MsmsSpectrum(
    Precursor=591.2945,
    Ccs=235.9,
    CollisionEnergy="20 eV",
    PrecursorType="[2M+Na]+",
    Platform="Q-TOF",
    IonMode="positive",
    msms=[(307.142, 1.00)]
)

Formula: C17H20N2O2
Fragments: 307.142 C17H20N2NaO2+
